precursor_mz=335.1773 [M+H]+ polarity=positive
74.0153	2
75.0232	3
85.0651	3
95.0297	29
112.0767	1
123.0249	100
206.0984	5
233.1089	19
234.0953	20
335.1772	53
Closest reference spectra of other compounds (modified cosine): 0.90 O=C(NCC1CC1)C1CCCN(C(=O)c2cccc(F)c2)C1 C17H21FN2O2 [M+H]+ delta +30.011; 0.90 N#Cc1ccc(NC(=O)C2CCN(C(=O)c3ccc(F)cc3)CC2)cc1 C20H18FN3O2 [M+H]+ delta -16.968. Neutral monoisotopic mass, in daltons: 334.1693. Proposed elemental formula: C18H23FN2O3. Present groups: amide, benzene ring, piperidine, aryl fluoride. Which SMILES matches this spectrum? CC1(NC(=O)C2CCCN(C(=O)c3ccc(F)cc3)C2)CCOC1. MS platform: Bruker timsTOF Pro 2. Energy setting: stepped 20/40/60 eV. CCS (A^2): 178.0.
